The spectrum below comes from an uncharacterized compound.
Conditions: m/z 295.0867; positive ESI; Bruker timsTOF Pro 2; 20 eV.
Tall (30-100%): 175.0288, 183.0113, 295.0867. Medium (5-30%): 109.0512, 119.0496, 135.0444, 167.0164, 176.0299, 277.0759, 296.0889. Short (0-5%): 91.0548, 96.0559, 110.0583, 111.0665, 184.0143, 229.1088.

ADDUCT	[M+H]+
FORMULA	C12H14N4O3S
SMILES	O=S(=O)(NCCc1ncn[nH]1)c1cccc2c1OCC2
